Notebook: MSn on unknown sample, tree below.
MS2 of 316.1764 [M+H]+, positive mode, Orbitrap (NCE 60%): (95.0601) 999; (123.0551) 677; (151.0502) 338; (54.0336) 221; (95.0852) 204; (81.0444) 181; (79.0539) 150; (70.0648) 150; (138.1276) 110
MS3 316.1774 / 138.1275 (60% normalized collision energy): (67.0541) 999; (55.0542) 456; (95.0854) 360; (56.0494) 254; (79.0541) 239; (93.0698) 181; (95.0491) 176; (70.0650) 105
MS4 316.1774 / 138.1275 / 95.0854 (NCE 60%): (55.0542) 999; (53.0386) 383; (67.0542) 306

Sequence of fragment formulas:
C16H22N5O2+, minus C7H6N4O2 gives C9H16N+, minus C2H5N gives C7H11+
1. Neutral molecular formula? C16H21N5O2
2. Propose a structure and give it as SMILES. Cc1cn2nnc(C(=O)N3CCCC3C3CCCC3)c2c(=O)[nH]1
